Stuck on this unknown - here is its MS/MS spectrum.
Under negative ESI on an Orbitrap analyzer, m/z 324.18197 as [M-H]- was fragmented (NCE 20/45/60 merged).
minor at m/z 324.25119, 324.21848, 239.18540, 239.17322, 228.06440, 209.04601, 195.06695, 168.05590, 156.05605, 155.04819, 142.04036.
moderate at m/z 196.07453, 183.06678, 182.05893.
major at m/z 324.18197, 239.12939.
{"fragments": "239.12939 C14H15N4-, 196.07453 C11H8N4-, 182.05893 C10H6N4-", "formula": "C18H23N5O", "smiles": "CCCNC(=O)c1c(N)n(CC(C)C)c2nc3ccccc3nc12"}
